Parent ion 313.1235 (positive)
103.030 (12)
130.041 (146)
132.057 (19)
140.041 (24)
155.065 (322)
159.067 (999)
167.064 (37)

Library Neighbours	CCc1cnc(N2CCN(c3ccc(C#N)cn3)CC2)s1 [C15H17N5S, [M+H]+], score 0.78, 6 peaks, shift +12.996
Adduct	[M+H]+
Candidate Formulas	C15H16N6S (+1.6 ppm), C12H17FN6OS (-2.0 ppm), C7H17F5N6S (+2.1 ppm), C13H18FN4O2P (+3.5 ppm); 48 CHNOPSFCl formulas within 10 ppm
Formula	C15H16N6S
Smiles	CN(C)c1nc2c(s1)CN(c1ccc3nccnc3n1)CC2
Instrument	Bruker timsTOF Pro 2
Collision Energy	40 eV
Ccs	174.2
